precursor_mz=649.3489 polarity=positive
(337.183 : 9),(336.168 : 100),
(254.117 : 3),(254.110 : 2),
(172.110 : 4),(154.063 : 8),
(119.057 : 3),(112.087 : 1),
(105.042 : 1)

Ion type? [2M+Na]+. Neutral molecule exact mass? 313.1790. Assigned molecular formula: C18H23N3O2. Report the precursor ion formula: C36H46N6NaO4+. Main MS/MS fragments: 336.168 C18H23N3NaO2+; 154.063 C9H9NNa+. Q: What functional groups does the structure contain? amide, benzene ring. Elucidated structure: Cc1cc(C)cc(C(=O)NC(c2nc(C3CC3)no2)C(C)C)c1. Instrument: Bruker timsTOF Pro 2. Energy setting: 60 eV. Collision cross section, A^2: 260.5.
